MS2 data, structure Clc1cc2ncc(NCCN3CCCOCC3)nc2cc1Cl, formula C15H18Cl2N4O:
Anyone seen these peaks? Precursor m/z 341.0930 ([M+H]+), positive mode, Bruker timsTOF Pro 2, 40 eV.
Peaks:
strong (>30%): 240.0093 [C10H8Cl2N3+]
medium (5-30%): 128.1076 [C7H14NO+] 212.9982 100.0764 [C5H10NO+] 196.9671 [C8H3Cl2N2+]
